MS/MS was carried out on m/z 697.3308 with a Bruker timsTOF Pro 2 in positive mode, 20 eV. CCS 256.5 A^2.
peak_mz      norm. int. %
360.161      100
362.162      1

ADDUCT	[2M+Na]+
FORMULA	C18H27NO3S
FRAGMENTS	360.161 C18H27NNaO3S+
